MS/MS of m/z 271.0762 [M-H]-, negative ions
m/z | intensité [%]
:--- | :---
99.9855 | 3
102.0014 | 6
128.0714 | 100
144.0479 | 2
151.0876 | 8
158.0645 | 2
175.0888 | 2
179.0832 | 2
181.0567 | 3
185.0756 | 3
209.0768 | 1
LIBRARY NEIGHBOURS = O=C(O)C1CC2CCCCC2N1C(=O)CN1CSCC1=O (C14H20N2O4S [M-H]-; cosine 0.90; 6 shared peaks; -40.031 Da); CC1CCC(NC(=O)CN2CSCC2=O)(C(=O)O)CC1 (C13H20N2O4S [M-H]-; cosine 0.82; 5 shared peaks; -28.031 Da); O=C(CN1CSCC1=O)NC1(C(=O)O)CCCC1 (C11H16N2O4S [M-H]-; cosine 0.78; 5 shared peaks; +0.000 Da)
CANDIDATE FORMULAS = C11H16N2O4S (+1.5 ppm), C14H13ClN4 (+2.2 ppm), C9H21O5PS (-4.6 ppm), C8H15ClF2N4O2 (-6.2 ppm), C15H8N6 (+8.9 ppm); 39 CHNOPSFCl formulas within 10 ppm
FORMULA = C11H16N2O4S
GROUPS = carboxylic acid; amide; lactam; thioether; pyrrolidine
SMILES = O=C(CN1CSCC1=O)N1CCCC1(C)C(=O)O
NAME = 2-methyl-1-[2-(4-oxo-1,3-thiazolidin-3-yl)acetyl]pyrrolidine-2-carboxylic acid
INSTRUMENT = Bruker timsTOF Pro 2
COLLISION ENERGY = 40 eV
CCS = 161.1
